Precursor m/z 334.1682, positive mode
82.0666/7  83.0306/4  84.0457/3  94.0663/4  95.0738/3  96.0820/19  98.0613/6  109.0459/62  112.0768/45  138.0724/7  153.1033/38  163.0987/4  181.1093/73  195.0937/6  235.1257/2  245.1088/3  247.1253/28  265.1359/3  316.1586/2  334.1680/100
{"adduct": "[M+H]+", "neutral_mass": "333.1601", "formula": "C16H20FN5O2", "precursor_ion": "C16H21FN5O2+", "fragments": "247.1253 C14H16FN2O+, 112.0768 C6H10NO+, 109.0459 C7H6F+, 96.0820 C6H10N+, 82.0666 C5H8N+", "smiles": "O=C(CN1CCC(O)(Cn2ccnn2)C1)NCc1ccccc1F", "instrument": "Bruker timsTOF Pro 2", "collision_energy": "stepped 20/40/60 eV", "ccs": "182.0"}
